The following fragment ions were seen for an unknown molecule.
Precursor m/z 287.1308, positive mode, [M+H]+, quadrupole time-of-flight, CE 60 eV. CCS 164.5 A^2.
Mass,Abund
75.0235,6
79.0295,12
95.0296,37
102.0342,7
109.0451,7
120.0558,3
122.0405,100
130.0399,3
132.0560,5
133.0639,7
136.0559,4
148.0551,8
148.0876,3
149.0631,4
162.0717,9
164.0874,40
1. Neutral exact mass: 286.1230
2. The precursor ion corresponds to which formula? C15H16FN4O+
3. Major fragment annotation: 164.0874 C10H11FN+; 162.0717 C10H9FN+; 148.0551 C9H7FN+; 122.0405 C7H5FN+; 109.0451 C7H6F+; 102.0342 C7H4N+; 95.0296 C6H4F+; 79.0295 C4H3N2+
4. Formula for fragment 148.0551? C9H7FN+
5. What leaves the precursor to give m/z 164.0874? C5H5N3O
6. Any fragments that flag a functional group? 109.0451 = fluorobenzyl
7. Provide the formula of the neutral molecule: C15H15FN4O
8. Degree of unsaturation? 10
9. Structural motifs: lactam, aniline nitrogen, benzene ring, aryl fluoride
10. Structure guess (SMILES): c1cccc(F)c1N1CCCC(Nc2cnccn2)C1=O
11. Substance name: 1-(2-fluorophenyl)-3-[(pyrazin-2-yl)amino]piperidin-2-one
